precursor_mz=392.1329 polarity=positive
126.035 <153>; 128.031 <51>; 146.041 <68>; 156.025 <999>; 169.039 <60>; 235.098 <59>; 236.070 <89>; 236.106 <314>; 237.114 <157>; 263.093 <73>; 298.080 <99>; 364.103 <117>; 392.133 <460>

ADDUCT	[M+H]+
FORMULA	C21H15F2N5O
NEUTRAL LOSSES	C2H4 (ethylene) to 364.103
GROUPS	ketone, aniline nitrogen, benzene ring, pyridine, pyrimidine, aryl fluoride
SMILES	Nc1ccc(F)c(C(=O)c2c[nH]c3ncc(-c4cnc(C5CC5)nc4)cc23)c1F
INSTRUMENT	Orbitrap ID-X
COLLISION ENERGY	60% (normalized)
